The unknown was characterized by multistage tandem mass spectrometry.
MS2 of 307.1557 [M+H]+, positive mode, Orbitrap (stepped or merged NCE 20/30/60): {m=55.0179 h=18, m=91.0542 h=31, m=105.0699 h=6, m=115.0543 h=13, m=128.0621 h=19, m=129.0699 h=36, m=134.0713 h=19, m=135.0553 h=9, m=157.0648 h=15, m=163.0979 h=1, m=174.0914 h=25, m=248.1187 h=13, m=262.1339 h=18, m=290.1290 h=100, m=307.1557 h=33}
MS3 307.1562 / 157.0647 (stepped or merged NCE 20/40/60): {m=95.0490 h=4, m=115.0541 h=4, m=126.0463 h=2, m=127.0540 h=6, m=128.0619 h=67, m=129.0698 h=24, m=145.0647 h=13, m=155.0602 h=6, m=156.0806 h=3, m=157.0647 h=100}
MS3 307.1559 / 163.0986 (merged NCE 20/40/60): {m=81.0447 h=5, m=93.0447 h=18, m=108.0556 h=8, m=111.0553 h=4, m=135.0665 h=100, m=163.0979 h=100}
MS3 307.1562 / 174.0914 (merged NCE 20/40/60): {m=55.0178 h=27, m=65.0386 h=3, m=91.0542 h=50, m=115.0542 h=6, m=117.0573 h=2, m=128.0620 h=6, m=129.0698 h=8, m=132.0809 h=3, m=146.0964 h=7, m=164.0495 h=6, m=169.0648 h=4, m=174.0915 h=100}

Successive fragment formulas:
C18H19N4O+, minus C7H10N4 gives C11H9O+
C18H19N4O+, minus C7H7N3 gives C11H12NO+
Formula: C18H18N4O
Smiles: c1(NC2CCC(=O)NC2c2ccccc2)cc(C)c(C#N)cn1
